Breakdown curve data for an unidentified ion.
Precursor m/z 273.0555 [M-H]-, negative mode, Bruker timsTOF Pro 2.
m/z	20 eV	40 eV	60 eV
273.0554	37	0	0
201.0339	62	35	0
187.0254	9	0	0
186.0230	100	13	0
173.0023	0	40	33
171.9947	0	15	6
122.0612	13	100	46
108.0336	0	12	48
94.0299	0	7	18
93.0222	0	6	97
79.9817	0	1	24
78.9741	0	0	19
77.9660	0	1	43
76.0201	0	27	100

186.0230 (C7H8NO3S-) is most intense at low collision energy but is overtaken by 76.0201 (C5H2N-) at high collision energy.
1. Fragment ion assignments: 201.0339 C7H9N2O3S-; 186.0230 C7H8NO3S-; 173.0023 C5H5N2O3S-; 171.9947 C5H4N2O3S-; 122.0612 C7H8NO-; 94.0299 C5H4NO-; 93.0222 C5H3NO-; 79.9817 H2NO2S-
2. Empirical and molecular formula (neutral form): C10H14N2O5S
3. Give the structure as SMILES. CCOc1ccc(S(=O)(=O)NC(C)C(=O)O)cn1
4. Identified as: (2S)-2-(6-ethoxypyridine-3-sulfonamido)propanoic acid
